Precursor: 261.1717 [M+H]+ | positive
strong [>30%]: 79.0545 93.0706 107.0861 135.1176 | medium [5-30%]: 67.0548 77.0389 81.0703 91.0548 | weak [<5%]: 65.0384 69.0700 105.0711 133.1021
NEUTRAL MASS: 260.1637
FORMULA: C14H20N4O
FRAGMENTS: 135.1176 C10H15+; 93.0706 C7H9+; 79.0545 C6H7+
GROUPS: amide
SMILES: c1nnc(CNC(=O)C23CC4CC(CC(C4)C2)C3)[nH]1
INSTRUMENT: Bruker timsTOF Pro 2
COLLISION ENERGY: 60 eV
CCS: 165.6
